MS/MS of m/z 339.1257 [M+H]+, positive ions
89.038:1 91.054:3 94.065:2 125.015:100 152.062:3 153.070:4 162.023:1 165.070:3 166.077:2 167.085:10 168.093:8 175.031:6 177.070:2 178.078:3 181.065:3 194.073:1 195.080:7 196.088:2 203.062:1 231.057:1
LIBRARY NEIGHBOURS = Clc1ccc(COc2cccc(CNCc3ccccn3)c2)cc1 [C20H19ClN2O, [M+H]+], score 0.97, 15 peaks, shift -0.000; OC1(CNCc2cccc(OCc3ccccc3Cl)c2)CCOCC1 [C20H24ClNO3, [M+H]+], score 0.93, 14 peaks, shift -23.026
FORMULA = C20H19ClN2O
PRECURSOR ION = C20H20ClN2O+
FRAGMENTS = 195.080 C14H11O+; 181.065 C13H9O+; 178.078 C14H10+; 168.093 C13H12+; 167.085 C13H11+; 153.070 C12H9+; 125.015 C7H6Cl+; 91.054 C7H7+
GROUPS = secondary amine; benzene ring; pyridine; aryl chloride
SMILES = Clc1ccccc1COc1cccc(CNCc2cccnc2)c1
INSTRUMENT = Orbitrap ID-X
COLLISION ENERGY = NCE 60%
